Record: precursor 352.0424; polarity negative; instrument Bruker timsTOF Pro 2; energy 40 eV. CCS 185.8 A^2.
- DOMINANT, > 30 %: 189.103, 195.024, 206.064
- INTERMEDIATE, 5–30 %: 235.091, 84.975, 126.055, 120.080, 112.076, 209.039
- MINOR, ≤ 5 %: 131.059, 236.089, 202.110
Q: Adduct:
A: [M-H]-
Q: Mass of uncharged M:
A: 353.0504
Q: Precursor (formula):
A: C14H14N3O4S2-
Q: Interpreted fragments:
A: 209.039 C9H9N2O2S-, 195.024 C8H7N2O2S-
Q: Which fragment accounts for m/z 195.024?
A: C8H7N2O2S-
Q: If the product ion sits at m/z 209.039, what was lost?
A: C5H5NO2S
Q: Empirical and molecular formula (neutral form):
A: C14H15N3O4S2
Q: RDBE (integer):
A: 9
Q: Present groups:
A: aniline nitrogen; nitro; sulfonamide; benzene ring; thiophene
Q: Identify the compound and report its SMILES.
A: [N+](=O)([O-])c1cc(CN2c3ccc(S(N)(=O)=O)cc3CC2C)cs1
